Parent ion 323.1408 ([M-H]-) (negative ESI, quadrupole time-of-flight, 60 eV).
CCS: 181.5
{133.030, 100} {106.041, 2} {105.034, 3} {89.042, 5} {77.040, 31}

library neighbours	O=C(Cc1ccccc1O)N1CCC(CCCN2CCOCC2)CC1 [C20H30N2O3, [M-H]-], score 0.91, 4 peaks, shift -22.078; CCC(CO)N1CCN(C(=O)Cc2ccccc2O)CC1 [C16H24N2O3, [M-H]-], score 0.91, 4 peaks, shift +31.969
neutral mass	324.1474
formula	C19H20N2O3
fragments	133.030 C8H5O2-; 105.034 C7H5O-; 77.040 C6H5-
smiles	Cc1ccccc1C1C(=O)NCCN1C(=O)Cc1cccc(O)c1
